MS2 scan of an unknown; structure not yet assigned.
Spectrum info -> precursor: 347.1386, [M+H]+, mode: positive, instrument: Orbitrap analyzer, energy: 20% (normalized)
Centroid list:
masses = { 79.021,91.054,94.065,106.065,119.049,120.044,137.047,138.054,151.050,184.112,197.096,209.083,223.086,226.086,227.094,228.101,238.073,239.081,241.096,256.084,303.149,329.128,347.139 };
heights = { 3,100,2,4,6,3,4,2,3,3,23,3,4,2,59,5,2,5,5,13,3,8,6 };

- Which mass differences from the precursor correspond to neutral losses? H2O (water) to 329.128
- Chemical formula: C21H18N2O3
- SMILES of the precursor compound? O=C(O)c1ccccc1NN=Cc1ccccc1OCc1ccccc1
